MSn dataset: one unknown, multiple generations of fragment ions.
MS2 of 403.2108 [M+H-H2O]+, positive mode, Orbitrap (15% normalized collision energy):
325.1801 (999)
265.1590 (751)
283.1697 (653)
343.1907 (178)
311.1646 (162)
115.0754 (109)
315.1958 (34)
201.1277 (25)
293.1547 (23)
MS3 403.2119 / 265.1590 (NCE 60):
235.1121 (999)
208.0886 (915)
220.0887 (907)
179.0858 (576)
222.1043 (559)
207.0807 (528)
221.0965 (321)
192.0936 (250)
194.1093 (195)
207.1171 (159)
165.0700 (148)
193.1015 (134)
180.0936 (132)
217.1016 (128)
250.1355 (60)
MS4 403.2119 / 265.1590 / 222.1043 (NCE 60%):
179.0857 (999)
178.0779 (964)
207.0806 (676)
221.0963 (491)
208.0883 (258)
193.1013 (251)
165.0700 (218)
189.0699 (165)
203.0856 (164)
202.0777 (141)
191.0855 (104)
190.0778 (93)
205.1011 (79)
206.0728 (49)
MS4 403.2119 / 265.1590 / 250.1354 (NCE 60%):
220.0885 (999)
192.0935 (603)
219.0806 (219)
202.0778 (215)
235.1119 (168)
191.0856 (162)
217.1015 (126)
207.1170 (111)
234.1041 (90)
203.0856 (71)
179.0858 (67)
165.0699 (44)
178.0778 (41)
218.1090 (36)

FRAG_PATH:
C23H31O6+, minus C4H10O5 gives C19H21O+, minus C3H7 gives C16H14O+
C23H31O6+, minus C4H10O5 gives C19H21O+, minus CH3 gives C18H18O+
Neutral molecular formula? C23H32O7. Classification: Lipids and lipid-like molecules > Prenol lipids > Diterpenoids. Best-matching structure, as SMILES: COC(=O)C1(C)CCC(O)C2(C)c3c(O)cc(C(C)C)cc3C(O)C(OC(C)=O)C12.
